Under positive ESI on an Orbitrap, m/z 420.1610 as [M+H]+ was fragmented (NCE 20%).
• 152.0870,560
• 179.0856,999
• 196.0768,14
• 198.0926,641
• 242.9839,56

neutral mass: 419.1533
candidate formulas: C25H22FNO4 (+1.0 ppm), C15H29ClF2N3O4P (-3.6 ppm), C23H27F2NS2 (-3.8 ppm); 73 CHNOPSFCl formulas within 5 ppm
formula: C25H22FNO4
fragments: 198.0926 C10H13FNO2+; 179.0856 C14H11+; 152.0870 C9H11FN+
smiles: CC(Cc1ccccc1F)(NC(=O)OCC1c2ccccc2-c2ccccc21)C(=O)O
